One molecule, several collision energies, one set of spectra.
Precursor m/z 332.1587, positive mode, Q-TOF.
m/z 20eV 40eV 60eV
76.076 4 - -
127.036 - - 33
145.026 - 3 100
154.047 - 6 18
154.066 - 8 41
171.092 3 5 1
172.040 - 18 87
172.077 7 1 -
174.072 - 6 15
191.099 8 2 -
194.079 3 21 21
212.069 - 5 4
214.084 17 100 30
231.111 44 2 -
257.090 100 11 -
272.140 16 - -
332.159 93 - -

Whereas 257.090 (C12H12F3N2O+) is the most intense fragment under gentle conditions, 145.026 (C7H4F3+) prevails under harsh ones.
{"adduct": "[M+H]+", "fragments": "272.140 C15H18N3O2+, 257.090 C12H12F3N2O+, 231.111 C11H14F3N2+, 214.084 C11H11F3N+, 145.026 C7H4F3+, 127.036 C7H5F2+", "formula": "C15H20F3N3O2", "smiles": "CC(O)CNC(=O)NC1CCN(c2ccccc2C(F)(F)F)C1", "name": "3-[(2R)-2-hydroxypropyl]-1-{1-[2-(trifluoromethyl)phenyl]pyrrolidin-3-yl}urea"}
